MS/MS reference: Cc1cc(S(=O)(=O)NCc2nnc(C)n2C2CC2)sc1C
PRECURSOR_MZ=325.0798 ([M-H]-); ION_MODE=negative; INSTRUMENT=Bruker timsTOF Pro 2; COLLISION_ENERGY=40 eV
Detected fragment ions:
strong (>30%): 81.046 [C4H5N2-] 111.028 [C6H7S-] 190.001 [C6H8NO2S2-] 230.032
medium (5-30%): 63.964 [O2S-] 64.970 [HO2S-] 117.995 125.029
weak (<5%): 77.967 [NO2S-] 96.056 [C4H6N3-] 174.990 [C6H7O2S2-] 325.085
Collision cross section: 178.0
